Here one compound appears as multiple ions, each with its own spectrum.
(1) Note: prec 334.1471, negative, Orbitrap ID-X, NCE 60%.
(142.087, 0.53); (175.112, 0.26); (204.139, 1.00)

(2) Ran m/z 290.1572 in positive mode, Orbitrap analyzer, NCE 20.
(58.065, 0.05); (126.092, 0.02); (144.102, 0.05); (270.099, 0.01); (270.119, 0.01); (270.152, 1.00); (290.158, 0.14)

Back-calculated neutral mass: 289.1489 from 334.1471 as [M+HCOO]-; 289.1499 from 290.1572 as [M+H]+.
formula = C14H21F2NO3
fragments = from the [M+H]+ precursor, 270.152 C14H21FNO3+; 144.102 C7H14NO2+; 58.065 C3H8N+
smiles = O=C(O)CC1CCN(C(=O)C2CCC(F)(F)CC2)CC1
